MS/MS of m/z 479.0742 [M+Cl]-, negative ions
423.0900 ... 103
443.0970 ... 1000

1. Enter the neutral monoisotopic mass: 444.1052
2. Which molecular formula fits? C23H19ClF2N2O3
3. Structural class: Benzenoids > Benzene and substituted derivatives > Benzoyl derivatives
4. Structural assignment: O=C(Nc1ccc(Cl)cc1)C1CN(C(=O)c2cccc(-c3ccco3)c2)CC(F)(F)C1
5. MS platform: Orbitrap ID-X
6. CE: NCE 15
